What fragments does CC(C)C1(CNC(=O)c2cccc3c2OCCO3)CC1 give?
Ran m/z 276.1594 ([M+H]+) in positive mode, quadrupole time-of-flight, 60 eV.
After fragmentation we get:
m/z,rel_int,ion
77.039,184,C6H5+
79.019,62,C5H3O+
79.055,82,C6H7+
91.018,63,C6H3O+
107.014,1000,C6H3O2+
107.050,142,C7H7O+
137.024,107,C7H5O3+
163.040,360,C9H7O3+
